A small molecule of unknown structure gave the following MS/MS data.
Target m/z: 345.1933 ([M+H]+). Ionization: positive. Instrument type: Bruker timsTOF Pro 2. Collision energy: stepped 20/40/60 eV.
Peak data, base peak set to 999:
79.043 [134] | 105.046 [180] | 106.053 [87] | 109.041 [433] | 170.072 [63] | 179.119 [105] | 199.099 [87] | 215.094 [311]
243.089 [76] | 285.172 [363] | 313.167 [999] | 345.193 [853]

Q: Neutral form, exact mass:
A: 344.1848
Q: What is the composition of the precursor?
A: C18H25N4O3+
Q: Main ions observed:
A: 313.167 C17H21N4O2+; 285.172 C16H21N4O+; 109.041 C5H5N2O+
Q: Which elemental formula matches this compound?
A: C18H24N4O3
Q: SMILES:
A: CCC(CC)n1ncc(C(=O)NC(C(=O)OC)c2cccnc2)c1C
Q: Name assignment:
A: methyl 2-{[5-methyl-1-(pentan-3-yl)-1H-pyrazol-4-yl]formamido}-2-(pyridin-3-yl)acetate
